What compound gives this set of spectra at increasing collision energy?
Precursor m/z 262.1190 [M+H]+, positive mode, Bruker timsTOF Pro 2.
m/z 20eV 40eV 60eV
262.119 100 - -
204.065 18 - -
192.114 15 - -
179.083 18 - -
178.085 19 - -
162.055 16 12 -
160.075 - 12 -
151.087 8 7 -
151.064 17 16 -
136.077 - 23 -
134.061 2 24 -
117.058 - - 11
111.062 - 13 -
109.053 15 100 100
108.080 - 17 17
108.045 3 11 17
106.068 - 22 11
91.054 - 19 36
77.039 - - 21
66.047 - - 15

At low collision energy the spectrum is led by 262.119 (C13H16N3O3+); at high energy, 109.053 (C6H7NO+) takes over.
1. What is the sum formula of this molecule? C13H15N3O3
2. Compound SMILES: CC(=O)Nc1ccc(OC(C)c2nc(C)no2)cc1
3. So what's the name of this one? N-{4-[1-(3-methyl-1,2,4-oxadiazol-5-yl)ethoxy]phenyl}acetamide
